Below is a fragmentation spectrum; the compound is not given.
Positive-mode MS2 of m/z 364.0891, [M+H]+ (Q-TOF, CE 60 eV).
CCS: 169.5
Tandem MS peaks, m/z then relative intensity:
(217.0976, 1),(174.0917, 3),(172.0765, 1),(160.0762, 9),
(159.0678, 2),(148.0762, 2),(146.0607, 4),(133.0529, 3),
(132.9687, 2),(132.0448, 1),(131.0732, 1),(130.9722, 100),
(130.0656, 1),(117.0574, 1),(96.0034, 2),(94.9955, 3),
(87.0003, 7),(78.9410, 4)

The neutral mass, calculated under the [M+H]+ assumption, is 364.0891 - 1.0073 = 363.0818 Da.
Of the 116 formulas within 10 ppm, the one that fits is C17H18ClN3O2S (+2.7 ppm, RDBE 10).
Peak-by-peak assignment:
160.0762 C10H10NO+, loss of C7H9ClN2OS
146.0607 C9H8NO+, loss of C8H11ClN2OS
130.9722 C5H4ClS+, loss of C12H15N3O2
94.9955 C5H3S+, loss of C12H16ClN3O2
Cleavage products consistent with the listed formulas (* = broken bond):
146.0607 *C1CC(*)c2cccc(=O)n2C1
130.9722 *Cc1ccc(Cl)s1
94.9955 *Cc1ccc(*)s1
Note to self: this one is Clc1ccc(CNC(=O)N2CC3CC(C2)c2cccc(=O)n2C3)s1, C17H18ClN3O2S.
